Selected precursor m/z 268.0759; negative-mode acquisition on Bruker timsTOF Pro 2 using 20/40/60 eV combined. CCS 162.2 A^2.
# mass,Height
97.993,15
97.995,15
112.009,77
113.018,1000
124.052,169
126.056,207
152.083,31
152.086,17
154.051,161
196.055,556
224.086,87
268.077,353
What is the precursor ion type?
[M-H]-
Theoretical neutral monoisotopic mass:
269.0834
Possible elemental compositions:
C10H17ClFNO4 (+0.6 ppm), C11H15N3O3S (-0.9 ppm), C11H12F5NO (-2.7 ppm), C11H18ClF2NS (+5.7 ppm); 26 CHNOPSFCl formulas within 10 ppm
Which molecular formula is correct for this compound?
C11H15N3O3S
Composition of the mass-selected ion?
C11H14N3O3S-
Main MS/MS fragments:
224.086 C10H14N3OS-; 196.055 C8H10N3OS-; 154.051 C7H8NO3-; 126.056 C6H8NO2-; 113.018 C4H5N2S-
Functional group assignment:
carboxylic acid; amide; tertiary amine; pyrrolidine; thiazole
Which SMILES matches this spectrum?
Cc1csc(NC(=O)CN2CCCC2C(=O)O)n1
